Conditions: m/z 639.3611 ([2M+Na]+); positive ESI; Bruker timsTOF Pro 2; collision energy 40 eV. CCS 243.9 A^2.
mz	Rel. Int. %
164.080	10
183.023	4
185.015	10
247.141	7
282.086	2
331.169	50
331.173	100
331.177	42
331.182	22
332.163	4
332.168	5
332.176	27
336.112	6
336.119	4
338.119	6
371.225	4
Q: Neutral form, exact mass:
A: 308.1848
Q: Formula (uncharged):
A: C15H24N4O3
Q: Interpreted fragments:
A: 164.080 C6H11N3NaO+
Q: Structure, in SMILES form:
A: Cc1noc(C(C)(C)NC(=O)CN2CCCCCCC2=O)n1
Q: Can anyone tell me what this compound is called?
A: N-[2-(3-methyl-1,2,4-oxadiazol-5-yl)propan-2-yl]-2-(2-oxoazocan-1-yl)acetamide
